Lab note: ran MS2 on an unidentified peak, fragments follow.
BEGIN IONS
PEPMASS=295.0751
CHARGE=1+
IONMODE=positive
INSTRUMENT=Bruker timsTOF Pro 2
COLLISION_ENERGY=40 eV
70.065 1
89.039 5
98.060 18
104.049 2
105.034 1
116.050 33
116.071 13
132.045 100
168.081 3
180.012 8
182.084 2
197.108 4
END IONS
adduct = [M+H]+
formula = C13H14N2O4S
smiles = C1CN(S(=O)(=O)c2c[nH]c3ccccc23)CC1C(=O)O
